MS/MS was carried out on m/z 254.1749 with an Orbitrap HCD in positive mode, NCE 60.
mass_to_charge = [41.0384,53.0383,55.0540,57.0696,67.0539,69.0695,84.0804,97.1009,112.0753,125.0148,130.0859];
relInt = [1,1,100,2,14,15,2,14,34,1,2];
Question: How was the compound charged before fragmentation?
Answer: [M+H]+
Question: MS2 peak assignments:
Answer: 112.0753 C6H10NO+; 97.1009 C7H13+; 69.0695 C5H9+; 67.0539 C5H7+; 55.0540 C4H7+
Question: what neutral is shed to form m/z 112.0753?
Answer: C8H14O2
Question: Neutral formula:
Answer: C14H23NO3
Question: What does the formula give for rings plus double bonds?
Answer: 4
Question: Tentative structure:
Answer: C1(C(=O)NC2CCC(C(=O)O)C2)CCCCCC1
